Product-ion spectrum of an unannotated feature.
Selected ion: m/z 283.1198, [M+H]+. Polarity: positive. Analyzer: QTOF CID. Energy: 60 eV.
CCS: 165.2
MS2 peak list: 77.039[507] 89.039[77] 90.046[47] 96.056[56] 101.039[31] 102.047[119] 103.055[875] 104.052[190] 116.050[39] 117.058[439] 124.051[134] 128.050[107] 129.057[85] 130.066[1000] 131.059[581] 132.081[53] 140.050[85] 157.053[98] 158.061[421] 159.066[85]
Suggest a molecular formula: C15H14N4O2. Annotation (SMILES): Cc1nc(-c2ccco2)ccc1C(=O)Nc1ccn(C)n1.
